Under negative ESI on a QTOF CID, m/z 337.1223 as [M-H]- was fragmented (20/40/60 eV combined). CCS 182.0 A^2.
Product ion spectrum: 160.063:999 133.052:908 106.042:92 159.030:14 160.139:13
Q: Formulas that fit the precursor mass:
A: C17H15FN6O (+1.3 ppm), C13H20F2N2O6 (+1.9 ppm), C16H28ClFS2 (-2.7 ppm), C15H20FN4O2P (-3.6 ppm); 67 CHNOPSFCl formulas within 10 ppm
Q: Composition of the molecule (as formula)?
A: C17H15FN6O
Q: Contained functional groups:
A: urea; benzene ring; pyridine; aryl fluoride
Q: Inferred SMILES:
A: O=C(Nc1cccnc1-n1cncn1)NC1CC1c1ccc(F)cc1
